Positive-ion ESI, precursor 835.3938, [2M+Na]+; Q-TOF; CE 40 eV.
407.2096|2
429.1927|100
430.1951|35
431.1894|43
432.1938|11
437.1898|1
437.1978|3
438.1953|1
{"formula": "C22H31ClN2O3"}
